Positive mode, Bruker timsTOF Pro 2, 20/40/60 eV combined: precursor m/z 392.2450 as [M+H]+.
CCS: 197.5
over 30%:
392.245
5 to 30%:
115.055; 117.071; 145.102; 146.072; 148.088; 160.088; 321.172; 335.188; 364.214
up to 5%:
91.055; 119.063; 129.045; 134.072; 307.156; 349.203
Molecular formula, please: C23H29N5O. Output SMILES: Cc1ccccc1C1(C(=O)N2CC3(CN(C)CC3c3ccnc(N)n3)C2)CCC1.
